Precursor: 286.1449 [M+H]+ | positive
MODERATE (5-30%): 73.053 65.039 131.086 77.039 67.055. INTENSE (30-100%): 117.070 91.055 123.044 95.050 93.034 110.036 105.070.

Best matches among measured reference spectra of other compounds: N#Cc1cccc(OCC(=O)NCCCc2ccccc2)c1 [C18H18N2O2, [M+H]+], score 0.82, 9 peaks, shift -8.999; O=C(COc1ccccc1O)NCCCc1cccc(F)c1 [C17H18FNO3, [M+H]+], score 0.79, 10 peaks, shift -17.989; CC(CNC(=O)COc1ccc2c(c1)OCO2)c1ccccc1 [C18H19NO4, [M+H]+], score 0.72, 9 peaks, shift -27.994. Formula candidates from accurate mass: C12H22F3NOS (+0.7 ppm), C9H21ClFN5O2 (+3.0 ppm), C17H19NO3 (+4.0 ppm), C8H24N5O2PS (-4.2 ppm), C15H16FN5 (-4.7 ppm); 23 CHNOPSFCl formulas within 10 ppm. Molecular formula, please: C17H19NO3. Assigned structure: O=C(COc1ccc(O)cc1)NCCCc1ccccc1. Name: 2-(4-hydroxyphenoxy)-N-(3-phenylpropyl)acetamide. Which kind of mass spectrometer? Bruker timsTOF Pro 2. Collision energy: 40 eV. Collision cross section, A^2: 168.8.
